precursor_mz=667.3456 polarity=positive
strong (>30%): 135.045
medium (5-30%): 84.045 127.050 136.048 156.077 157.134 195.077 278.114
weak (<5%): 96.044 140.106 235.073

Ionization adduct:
[2M+H]+
exact_mass_neutral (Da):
333.1689
Give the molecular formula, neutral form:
C17H23N3O4
Molecular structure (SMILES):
CC(C)(C)N1CC(NC(=O)NCc2ccc3c(c2)OCO3)CC1=O
Instrument:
Bruker timsTOF Pro 2
CE:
60 eV
CCS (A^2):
251.0
